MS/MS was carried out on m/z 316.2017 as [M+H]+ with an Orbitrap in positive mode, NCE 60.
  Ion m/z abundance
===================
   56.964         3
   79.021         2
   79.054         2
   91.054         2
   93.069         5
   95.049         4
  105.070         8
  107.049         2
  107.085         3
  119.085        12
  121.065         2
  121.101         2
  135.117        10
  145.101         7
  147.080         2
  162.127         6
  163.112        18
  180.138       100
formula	C18H25N3O2
smiles	C12CC1CC(C#N)N2C(=O)C(N)C12CC3CC(CC(O)(C3)C1)C2
name	Saxagliptin
